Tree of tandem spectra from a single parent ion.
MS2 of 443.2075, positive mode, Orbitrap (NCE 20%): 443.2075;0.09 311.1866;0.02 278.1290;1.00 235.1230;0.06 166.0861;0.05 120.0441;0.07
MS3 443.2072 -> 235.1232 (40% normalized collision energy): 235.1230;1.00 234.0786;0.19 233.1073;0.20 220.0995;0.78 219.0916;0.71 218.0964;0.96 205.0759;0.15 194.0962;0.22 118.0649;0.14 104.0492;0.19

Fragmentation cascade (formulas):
C26H27N4O3+ -(C10H12N2O3)-> C16H15N2+
What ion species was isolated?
[M+H]+
Which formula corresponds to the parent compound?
C26H26N4O3
Suggested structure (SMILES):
N(CC(c1cccnc1)c1cn(C)c2ccccc12)C(=O)Nc1ccccc1C(=O)OCC
Known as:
ETHYL 2-({[2-(1-METHYL-1H-INDOL-3-YL)-2-(PYRIDIN-3-YL)ETHYL]CARBAMOYL}AMINO)BENZOATE
